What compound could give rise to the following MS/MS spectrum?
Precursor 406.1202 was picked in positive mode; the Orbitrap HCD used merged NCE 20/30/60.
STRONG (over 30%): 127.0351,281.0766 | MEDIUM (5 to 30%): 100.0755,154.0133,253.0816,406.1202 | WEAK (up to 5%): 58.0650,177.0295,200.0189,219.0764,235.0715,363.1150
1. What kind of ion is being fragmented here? [M+H]+
2. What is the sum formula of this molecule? C19H17F2N3O5
3. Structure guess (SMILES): c1(CNC(=O)c2cn3c(c(O)c2=O)C(=O)N2C(C)COC2C3)ccc(F)cc1F
4. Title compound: Cabotegravir
